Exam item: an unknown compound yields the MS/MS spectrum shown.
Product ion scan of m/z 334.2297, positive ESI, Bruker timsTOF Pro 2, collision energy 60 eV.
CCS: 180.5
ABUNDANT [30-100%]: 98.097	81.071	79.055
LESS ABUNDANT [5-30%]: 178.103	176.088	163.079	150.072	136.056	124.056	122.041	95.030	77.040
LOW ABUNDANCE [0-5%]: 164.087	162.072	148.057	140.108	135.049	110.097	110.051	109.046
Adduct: [M+H]+
Formula: C19H28FN3O
Smiles: CC(=O)NC1CCC(NCC2CCN(c3ccc(F)cc3)C2)CC1
